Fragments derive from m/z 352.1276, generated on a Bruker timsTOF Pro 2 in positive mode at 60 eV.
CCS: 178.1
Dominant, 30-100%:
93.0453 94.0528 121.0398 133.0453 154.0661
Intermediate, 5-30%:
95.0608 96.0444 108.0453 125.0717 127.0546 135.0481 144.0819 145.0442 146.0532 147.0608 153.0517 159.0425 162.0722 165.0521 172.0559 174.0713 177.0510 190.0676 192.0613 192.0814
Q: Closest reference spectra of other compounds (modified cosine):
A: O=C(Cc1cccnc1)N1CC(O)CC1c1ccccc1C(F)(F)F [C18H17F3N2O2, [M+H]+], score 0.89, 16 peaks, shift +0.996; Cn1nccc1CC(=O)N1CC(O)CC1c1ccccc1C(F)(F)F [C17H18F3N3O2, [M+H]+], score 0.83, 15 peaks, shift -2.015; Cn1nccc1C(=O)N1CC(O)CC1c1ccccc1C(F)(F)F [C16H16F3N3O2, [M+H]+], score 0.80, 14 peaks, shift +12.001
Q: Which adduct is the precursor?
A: [M+H]+
Q: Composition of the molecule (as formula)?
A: C17H16F3N3O2
Q: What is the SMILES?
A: O=C(Cc1cncnc1)N1CC(O)CC1c1ccccc1C(F)(F)F
